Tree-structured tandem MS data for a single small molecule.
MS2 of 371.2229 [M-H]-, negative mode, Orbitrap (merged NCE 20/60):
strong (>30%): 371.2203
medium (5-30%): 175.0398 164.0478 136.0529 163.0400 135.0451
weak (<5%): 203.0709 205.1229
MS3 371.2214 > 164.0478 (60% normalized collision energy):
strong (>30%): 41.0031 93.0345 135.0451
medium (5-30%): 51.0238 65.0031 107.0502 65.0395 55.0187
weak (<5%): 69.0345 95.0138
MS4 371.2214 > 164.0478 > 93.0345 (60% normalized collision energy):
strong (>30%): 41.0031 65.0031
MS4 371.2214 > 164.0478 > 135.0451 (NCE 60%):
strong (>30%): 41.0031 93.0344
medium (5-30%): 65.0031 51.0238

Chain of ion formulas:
C23H31O4- -(C14H23O)-> C9H8O3- -(C3H3O2)-> C6H5O-
C23H31O4- -(C14H23O)-> C9H8O3- -(CHO)-> C8H7O2-
- What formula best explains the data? C23H32O4
- Report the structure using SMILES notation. CC(=CCc1c(O)cc(C)c(C=O)c1O)CCC1(C)C(C)CCC(=O)C1C
- Molecule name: LL-Z1272.Episilon
